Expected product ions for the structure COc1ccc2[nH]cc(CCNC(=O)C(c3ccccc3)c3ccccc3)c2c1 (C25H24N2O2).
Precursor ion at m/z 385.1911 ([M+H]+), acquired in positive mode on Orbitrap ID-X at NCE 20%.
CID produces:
167.085=114 C13H11+|174.091=999 C11H12NO+|191.118=78 C11H15N2O+|212.107=54 C14H14NO+|368.164=31 C25H22NO2+|385.190=70 C25H25N2O2+
